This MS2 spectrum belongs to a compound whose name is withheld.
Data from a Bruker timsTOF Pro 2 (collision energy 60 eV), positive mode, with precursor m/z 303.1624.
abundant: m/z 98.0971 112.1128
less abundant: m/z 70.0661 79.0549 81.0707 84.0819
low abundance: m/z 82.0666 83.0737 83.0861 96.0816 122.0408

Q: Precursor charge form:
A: [M+H]+
Q: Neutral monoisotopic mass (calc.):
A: 302.1543
Q: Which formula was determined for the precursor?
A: C16H20FN4O+
Q: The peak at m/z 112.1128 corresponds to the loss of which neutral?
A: C9H6FN3O
Q: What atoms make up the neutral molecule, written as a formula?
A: C16H19FN4O
Q: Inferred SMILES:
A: CC1CCCCN1C(=O)Cn1cc(-c2ccccc2F)nn1
